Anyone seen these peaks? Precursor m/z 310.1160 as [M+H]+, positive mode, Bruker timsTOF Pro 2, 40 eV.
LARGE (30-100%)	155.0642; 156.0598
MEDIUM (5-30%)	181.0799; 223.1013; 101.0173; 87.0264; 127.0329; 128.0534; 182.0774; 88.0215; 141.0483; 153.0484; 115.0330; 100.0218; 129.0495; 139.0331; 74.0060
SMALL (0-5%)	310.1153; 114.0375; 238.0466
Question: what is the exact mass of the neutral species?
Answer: 309.1082
Question: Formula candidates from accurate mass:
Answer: C14H25Cl2NS (+0.8 ppm), C7H18F3N5O3S (+1.5 ppm), C13H19N5S2 (+1.7 ppm), C13H22ClFNO2P (+8.6 ppm); 40 CHNOPSFCl formulas within 10 ppm
Question: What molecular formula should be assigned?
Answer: C13H19N5S2
Question: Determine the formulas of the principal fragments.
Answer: 181.0799 C9H13N2S+, 156.0598 C6H10N3S+, 155.0642 C7H11N2S+
Question: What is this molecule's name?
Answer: 1-(4,5-dimethyl-1,3-thiazol-2-yl)-4-(3-ethyl-1,2,4-thiadiazol-5-yl)piperazine
Question: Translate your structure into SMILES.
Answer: c1(C)nc(N2CCN(c3nc(CC)ns3)CC2)sc1C
